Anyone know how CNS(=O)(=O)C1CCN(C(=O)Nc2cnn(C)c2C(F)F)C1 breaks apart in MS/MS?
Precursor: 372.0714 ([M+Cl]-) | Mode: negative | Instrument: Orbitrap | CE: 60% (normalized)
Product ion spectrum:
DOMINANT, > 30 %: 93.996 [CH4NO2S-] / 163.054 [C5H11N2O2S-]. INTERMEDIATE, 5–30 %: 63.962 [O2S-] / 64.970 [HO2S-].
